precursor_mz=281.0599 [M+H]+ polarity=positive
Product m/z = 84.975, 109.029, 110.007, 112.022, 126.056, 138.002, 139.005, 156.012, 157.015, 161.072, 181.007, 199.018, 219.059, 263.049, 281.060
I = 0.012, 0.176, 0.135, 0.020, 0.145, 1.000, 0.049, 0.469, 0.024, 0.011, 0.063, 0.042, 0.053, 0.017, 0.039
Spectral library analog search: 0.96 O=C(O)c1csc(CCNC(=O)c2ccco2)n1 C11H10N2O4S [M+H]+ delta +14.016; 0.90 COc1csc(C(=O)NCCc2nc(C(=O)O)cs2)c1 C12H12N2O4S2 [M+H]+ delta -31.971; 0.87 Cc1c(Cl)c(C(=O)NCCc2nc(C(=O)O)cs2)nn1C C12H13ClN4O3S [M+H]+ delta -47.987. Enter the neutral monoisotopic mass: 280.0518. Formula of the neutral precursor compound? C12H12N2O4S. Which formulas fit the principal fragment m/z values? 156.012 C6H6NO2S+; 138.002 C6H4NOS+; 109.029 C6H5O2+. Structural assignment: c1(C(=O)O)csc(CCNC(=O)c2ccc(C)o2)n1. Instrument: Bruker timsTOF Pro 2. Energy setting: 20/40/60 eV combined.
